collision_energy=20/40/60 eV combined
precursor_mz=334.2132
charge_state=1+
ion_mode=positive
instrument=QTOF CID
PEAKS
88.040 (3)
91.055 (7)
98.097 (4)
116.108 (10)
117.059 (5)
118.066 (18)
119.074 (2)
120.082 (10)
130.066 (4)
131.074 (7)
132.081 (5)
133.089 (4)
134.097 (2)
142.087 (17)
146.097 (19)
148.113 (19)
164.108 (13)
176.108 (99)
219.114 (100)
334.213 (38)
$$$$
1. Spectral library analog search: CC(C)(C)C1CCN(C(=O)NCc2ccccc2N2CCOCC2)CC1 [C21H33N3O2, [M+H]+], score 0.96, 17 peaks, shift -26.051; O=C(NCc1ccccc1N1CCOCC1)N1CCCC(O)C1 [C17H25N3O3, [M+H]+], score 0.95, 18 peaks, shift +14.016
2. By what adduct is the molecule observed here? [M+H]+
3. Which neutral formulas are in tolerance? C11H27N9OS (0.0 ppm), C15H28FN3O4 (-1.4 ppm), C18H27N3O3 (+2.0 ppm), C16H32NO4P (-2.9 ppm), C15H31N3O3S (-8.1 ppm); 17 CHNOPSFCl formulas within 10 ppm
4. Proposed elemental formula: C18H27N3O3
5. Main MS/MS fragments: 219.114 C12H15N2O2+, 176.108 C11H14NO+, 164.108 C10H14NO+, 148.113 C10H14N+, 146.097 C10H12N+, 142.087 C7H12NO2+, 120.082 C8H10N+, 118.066 C8H8N+
6. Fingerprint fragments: 91.055 = benzyl/tropylium
7. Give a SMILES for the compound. C(O)C1CCCN(C(=O)NCc2ccccc2N2CCOCC2)C1
